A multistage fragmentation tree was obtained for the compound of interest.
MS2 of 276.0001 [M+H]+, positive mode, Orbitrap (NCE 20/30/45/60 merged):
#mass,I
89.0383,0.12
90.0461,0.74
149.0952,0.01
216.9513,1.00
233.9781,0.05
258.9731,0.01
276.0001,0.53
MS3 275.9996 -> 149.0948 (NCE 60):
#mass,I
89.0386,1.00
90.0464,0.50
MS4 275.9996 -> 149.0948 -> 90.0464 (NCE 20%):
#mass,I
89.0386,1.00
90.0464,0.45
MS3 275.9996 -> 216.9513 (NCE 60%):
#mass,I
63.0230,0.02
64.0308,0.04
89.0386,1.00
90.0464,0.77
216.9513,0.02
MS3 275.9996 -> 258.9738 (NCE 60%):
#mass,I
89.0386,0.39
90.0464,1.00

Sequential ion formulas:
C8H11IN3+ -(I)-> C8H11N3+ -(CH5N3)-> C7H6+
C8H11IN3+ -(CH5N3)-> C7H6I+
C8H11IN3+ -(H3N)-> C8H8IN2+
Q: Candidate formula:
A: C8H10IN3
Q: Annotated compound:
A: Iobenguane
Q: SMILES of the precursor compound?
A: N(Cc1cccc(I)c1)=C(N)N
